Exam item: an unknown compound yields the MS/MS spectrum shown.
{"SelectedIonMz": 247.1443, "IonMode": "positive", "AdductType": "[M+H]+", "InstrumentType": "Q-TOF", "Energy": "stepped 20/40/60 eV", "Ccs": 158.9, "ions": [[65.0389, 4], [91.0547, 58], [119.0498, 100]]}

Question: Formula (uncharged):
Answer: C14H18N2O2
Question: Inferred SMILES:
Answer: CC(=O)N1CCN(C(=O)c2ccc(C)cc2)CC1
